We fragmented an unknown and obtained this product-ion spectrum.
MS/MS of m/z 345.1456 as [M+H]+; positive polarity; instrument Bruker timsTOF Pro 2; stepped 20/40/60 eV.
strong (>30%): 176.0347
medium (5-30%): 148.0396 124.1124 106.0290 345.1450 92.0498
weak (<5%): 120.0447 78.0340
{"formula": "C18H20N2O5", "smiles": "O=C1COc2cc(C(=O)N3C(C(=O)O)CC4CCCCC43)ccc2N1"}
